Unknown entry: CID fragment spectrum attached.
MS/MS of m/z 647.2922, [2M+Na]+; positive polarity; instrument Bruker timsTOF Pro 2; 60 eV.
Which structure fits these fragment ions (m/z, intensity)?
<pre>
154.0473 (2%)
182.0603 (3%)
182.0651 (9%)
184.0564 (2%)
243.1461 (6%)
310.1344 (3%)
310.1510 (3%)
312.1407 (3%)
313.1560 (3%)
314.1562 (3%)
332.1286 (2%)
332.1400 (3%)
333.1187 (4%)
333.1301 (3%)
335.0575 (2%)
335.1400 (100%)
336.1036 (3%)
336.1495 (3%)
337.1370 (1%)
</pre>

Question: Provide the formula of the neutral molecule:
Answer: C15H24N2O3S
Question: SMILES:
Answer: O=C(C1CC1C1CC1)N1CCCC(N2CCCS2(=O)=O)C1
